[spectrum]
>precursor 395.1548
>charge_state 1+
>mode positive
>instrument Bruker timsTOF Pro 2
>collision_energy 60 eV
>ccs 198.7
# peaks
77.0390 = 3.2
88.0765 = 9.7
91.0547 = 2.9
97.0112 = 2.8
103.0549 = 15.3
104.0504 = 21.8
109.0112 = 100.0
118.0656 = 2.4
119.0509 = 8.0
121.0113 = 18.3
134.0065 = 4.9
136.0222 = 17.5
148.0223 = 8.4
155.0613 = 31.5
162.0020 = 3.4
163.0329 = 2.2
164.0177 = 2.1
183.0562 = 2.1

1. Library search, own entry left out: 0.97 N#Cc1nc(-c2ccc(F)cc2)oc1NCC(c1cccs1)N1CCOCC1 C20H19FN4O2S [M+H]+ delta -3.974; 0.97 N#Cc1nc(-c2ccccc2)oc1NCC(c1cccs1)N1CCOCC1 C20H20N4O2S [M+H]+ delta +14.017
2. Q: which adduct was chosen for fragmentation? [M+H]+
3. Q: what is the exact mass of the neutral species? 394.1463
4. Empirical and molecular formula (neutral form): C21H22N4O2S
5. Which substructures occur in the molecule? tertiary amine, nitrile, benzene ring, morpholine, thiophene
6. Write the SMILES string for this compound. Cc1ccc(-c2nc(C#N)c(NCC(c3cccs3)N3CCOCC3)o2)cc1
